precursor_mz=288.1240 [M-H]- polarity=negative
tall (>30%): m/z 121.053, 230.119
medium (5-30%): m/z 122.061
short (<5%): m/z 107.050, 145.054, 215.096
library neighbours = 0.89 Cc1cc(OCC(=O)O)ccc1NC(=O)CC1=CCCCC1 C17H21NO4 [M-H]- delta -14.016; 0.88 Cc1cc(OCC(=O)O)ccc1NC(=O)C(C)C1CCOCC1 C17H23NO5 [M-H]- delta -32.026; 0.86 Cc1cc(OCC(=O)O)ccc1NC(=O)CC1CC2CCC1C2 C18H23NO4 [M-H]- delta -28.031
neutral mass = 289.1314
formula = C16H19NO4
precursor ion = C16H18NO4-
fragments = 230.119 C14H16NO2-, 122.061 C7H8NO-, 107.050 C7H7O-
smiles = Cc1cc(OCC(=O)O)ccc1NC(=O)CC1C=CCC1
name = 2-{4-[2-(cyclopent-2-en-1-yl)acetamido]-3-methylphenoxy}acetic acid
instrument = Bruker timsTOF Pro 2
collision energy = 40 eV
ccs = 196.7
